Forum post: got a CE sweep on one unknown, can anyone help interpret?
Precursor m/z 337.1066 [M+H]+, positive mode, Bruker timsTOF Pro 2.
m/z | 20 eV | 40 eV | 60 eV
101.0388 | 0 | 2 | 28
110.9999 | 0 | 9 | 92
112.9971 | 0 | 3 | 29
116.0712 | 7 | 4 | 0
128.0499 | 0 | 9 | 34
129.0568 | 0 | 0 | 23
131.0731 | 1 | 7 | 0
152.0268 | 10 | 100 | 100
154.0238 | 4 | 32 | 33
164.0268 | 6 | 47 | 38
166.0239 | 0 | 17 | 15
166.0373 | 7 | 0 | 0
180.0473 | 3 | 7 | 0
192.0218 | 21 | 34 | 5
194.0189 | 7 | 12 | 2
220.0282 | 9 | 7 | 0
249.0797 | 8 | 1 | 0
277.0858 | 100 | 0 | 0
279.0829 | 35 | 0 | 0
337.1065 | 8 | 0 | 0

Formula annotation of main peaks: 277.0858 C13H14ClN4O+; 129.0568 C6H9O3+; 110.9999 C6H4Cl+. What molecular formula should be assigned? C15H17ClN4O3. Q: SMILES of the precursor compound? COC(=O)C(C)(C)NC(=O)c1nnn(-c2cccc(Cl)c2)c1C.
